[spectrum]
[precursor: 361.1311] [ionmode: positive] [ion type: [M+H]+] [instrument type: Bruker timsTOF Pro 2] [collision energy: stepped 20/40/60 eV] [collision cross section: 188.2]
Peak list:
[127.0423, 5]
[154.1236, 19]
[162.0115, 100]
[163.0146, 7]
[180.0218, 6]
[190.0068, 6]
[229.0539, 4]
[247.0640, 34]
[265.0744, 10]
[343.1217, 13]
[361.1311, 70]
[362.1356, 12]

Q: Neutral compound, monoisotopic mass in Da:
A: 360.1241
Q: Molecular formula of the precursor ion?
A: C19H22ClN2O3+
Q: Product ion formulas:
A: 247.0640 C13H12ClN2O+; 162.0115 C9H5ClN+; 154.1236 C9H16NO+
Q: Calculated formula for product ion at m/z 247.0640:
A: C13H12ClN2O+
Q: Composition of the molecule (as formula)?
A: C19H21ClN2O3
Q: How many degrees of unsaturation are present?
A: 10
Q: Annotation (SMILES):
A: CC1CN(C(=O)c2ccc3ccc(Cl)cc3n2)CC2(CCOCC2)O1
Q: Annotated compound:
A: 4-(7-chloroquinoline-2-carbonyl)-2-methyl-1,9-dioxa-4-azaspiro[5.5]undecane
